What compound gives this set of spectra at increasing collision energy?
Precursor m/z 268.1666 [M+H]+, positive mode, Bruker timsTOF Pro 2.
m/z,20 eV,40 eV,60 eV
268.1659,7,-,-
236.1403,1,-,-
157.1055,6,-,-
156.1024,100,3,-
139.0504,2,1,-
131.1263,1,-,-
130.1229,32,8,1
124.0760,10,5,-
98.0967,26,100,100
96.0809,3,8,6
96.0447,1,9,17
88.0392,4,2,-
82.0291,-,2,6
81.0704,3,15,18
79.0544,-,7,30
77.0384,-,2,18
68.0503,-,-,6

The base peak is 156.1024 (C8H14NO2+) when the collision energy is low and 98.0967 (C6H12N+) when it is high.
1. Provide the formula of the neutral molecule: C13H21N3O3
2. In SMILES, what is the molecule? COCC1CCN(C(=O)NCc2cc(C)no2)CC1
